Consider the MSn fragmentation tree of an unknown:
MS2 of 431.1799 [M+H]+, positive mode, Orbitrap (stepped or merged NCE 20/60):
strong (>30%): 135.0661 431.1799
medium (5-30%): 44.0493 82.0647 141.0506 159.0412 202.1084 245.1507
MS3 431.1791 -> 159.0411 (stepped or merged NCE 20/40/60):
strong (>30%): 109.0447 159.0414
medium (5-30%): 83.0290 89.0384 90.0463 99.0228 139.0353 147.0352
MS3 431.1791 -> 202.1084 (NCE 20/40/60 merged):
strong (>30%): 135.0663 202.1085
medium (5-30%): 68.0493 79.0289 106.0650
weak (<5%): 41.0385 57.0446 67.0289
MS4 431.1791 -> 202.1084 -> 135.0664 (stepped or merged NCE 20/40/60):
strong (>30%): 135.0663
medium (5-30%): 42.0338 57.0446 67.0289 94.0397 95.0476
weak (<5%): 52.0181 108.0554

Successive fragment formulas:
C21H22F3N6O+ -(C11H10F3NO)-> C10H12N5+ -(C4H5N)-> C6H7N4+
1. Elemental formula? C21H21F3N6O
2. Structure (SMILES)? Cc1nnc2ccc(N3CC4CN(C(=O)Cc5cccc(C(F)(F)F)c5)CC4C3)nn12
